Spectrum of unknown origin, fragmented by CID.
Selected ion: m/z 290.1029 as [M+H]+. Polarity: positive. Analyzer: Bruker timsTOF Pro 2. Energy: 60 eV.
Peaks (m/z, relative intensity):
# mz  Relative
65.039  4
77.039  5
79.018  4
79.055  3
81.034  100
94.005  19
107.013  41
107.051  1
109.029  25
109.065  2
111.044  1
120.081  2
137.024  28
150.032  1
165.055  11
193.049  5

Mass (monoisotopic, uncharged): 289.0950. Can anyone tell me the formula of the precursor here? C15H16NO5+. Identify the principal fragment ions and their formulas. 193.049 C10H9O4+; 165.055 C9H9O3+; 137.024 C7H5O3+; 109.029 C6H5O2+; 107.013 C6H3O2+; 81.034 C5H5O+; 77.039 C6H5+; 65.039 C5H5+. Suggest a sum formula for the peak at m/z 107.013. C6H3O2+. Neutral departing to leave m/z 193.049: C5H7NO. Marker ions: 77.039 = phenyl. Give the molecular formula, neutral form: C15H15NO5. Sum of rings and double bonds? 9. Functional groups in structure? amide, methoxy, benzene ring, furan. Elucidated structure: COc1cc(C(=O)NCc2ccco2)cc2c1OCCO2. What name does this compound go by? N-[(furan-2-yl)methyl]-8-methoxy-2,3-dihydro-1,4-benzodioxine-6-carboxamide.
